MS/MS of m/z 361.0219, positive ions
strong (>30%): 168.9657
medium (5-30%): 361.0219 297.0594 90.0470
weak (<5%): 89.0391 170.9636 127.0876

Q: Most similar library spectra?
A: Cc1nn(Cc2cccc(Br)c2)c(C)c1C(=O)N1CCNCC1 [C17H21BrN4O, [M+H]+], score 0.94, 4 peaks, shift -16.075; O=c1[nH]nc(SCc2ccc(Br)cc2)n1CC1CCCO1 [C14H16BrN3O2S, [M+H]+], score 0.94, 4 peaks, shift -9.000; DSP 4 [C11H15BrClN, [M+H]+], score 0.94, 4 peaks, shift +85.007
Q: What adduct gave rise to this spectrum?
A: [M+H]+
Q: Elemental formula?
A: C13H17BrN2O3S
Q: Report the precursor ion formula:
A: C13H18BrN2O3S+
Q: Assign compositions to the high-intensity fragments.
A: 168.9657 C7H6Br+, 90.0470 C7H6+
Q: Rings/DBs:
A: 6
Q: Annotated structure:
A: NC1CCN(C(=O)CS(=O)(=O)Cc2ccc(Br)cc2)C1
Q: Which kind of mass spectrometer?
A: Bruker timsTOF Pro 2
Q: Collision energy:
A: stepped 20/40/60 eV
Q: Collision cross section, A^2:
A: 171.6
